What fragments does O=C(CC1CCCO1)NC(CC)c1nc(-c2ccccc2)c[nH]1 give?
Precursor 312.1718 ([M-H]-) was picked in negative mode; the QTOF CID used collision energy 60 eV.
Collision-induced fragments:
Large, over 30%: 169.0771,183.0955
Medium, 5 to 30%: 116.0501,119.0498,128.0720,143.0616,200.1220
Small, up to 5%: 182.0837,183.0098
Collision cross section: 182.2
